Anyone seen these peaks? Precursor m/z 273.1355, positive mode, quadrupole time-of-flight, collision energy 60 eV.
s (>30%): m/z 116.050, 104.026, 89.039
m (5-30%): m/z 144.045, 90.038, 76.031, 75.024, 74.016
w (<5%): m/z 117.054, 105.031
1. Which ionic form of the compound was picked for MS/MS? [M+H]+
2. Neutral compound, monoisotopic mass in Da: 272.1273
3. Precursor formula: C14H17N4O2+
4. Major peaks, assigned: 144.045 C9H6NO+, 116.050 C8H6N+, 89.039 C7H5+, 76.031 C6H4+, 75.024 C6H3+
5. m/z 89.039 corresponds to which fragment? C7H5+
6. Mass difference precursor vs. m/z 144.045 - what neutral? C5H11N3O
7. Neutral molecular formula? C14H16N4O2
8. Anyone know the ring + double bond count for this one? 9
9. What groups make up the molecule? amide; alcohol; benzene ring; pyrrolidine
10. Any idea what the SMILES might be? O=C(c1ccc(-n2ccnn2)cc1)N1CCCC1CO
